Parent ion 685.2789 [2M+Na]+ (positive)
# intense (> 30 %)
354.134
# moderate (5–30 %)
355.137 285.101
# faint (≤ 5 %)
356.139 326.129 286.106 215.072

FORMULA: C16H18FN5O2
INSTRUMENT: Bruker timsTOF Pro 2
COLLISION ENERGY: 20/40/60 eV combined
CCS: 237.4
